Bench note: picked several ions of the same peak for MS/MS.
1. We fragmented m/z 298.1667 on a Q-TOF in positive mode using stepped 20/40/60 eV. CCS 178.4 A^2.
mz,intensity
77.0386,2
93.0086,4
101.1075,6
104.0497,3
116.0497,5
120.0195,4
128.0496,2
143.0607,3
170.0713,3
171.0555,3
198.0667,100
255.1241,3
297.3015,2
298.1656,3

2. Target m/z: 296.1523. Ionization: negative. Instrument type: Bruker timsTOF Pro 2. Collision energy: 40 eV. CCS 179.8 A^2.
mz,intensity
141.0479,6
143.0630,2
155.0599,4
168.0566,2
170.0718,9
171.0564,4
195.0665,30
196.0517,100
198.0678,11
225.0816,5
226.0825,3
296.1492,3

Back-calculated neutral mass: 297.1594 from 298.1667 as [M+H]+; 297.1596 from 296.1523 as [M-H]-.
FORMULA	C16H19N5O
FRAGMENTS	from the [M+H]+ precursor, 198.0667 C11H8N3O+, 120.0195 C5H2N3O+, 101.1075 C5H13N2+
SMILES	CN(C)C1CN(C(=O)Nc2cnc(-c3ccccc3)nc2)C1
